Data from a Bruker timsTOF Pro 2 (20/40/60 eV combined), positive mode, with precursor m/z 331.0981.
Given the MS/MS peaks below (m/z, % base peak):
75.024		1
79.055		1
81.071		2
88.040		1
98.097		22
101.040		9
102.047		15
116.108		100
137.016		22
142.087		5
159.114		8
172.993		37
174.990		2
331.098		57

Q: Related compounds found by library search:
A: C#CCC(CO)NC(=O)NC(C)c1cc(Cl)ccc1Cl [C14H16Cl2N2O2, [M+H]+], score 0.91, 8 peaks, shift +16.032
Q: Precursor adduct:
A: [M+H]+
Q: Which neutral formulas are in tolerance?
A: C10H17ClF2N4O4 (+0.6 ppm), C15H20Cl2N2O2 (+1.9 ppm), C13H18N2O6S (+6.9 ppm), C16H23ClOS2 (+8.9 ppm); 84 CHNOPSFCl formulas within 10 ppm
Q: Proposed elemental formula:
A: C15H20Cl2N2O2
Q: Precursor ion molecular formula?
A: C15H21Cl2N2O2+
Q: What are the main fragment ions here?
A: 172.993 C8H7Cl2+, 137.016 C8H6Cl+, 116.108 C6H14NO+, 102.047 C8H6+, 98.097 C6H12N+
Q: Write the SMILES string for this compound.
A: CC(NC(=O)N1CCCC(CO)C1)c1ccc(Cl)cc1Cl
